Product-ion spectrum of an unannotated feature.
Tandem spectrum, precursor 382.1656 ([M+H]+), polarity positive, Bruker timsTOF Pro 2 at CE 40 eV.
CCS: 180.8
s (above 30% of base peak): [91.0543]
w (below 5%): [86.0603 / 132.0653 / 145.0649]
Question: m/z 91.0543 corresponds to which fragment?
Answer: C7H7+
Question: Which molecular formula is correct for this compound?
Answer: C22H23NO5
Question: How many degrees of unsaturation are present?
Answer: 12
Question: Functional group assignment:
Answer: carboxylic acid, amide, benzene ring, morpholine
Question: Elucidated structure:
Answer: O=C(O)C1CN(C(=O)C2CC2c2ccc(OCc3ccccc3)cc2)CCO1
